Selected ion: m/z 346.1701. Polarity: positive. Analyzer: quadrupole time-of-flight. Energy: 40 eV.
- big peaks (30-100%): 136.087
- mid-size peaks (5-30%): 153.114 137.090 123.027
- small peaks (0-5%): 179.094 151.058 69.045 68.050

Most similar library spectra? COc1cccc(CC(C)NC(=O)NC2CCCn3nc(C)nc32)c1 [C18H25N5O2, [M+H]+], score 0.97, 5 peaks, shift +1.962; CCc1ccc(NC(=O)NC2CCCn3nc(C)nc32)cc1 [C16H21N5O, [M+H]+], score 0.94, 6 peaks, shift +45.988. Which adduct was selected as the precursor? [M+H]+. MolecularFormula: C17H23N5OS. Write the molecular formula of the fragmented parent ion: C17H24N5OS+. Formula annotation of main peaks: 153.114 C7H13N4+; 136.087 C7H10N3+; 123.027 C7H7S+. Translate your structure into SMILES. C(CNC(=O)NC1CCCn2nc(C)nc21)Sc1ccc(C)cc1.
